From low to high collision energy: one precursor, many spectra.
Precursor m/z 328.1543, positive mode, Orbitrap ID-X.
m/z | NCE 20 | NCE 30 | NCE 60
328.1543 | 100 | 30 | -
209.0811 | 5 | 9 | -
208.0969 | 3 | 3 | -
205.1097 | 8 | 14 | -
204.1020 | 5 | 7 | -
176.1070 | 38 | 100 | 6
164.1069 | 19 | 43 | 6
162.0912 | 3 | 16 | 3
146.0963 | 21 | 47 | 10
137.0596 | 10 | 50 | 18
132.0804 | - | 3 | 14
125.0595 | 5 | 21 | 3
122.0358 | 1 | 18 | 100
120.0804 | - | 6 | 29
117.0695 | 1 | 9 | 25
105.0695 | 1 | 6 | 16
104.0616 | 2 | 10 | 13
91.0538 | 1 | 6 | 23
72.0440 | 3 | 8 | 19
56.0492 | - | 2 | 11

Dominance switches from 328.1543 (C19H22NO4+) to 122.0358 (C7H6O2+) across the collision energy range.
1. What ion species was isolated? [M+H]+
2. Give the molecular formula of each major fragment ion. 205.1097 C12H15NO2+; 176.1070 C11H14NO+; 164.1069 C10H14NO+; 162.0912 C10H12NO+; 146.0963 C10H12N+; 137.0596 C8H9O2+; 132.0804 C9H10N+; 125.0595 C7H9O2+
3. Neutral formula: C19H21NO4
4. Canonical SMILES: COc1ccccc1OCC(=O)N1CCOC(c2ccccc2)C1
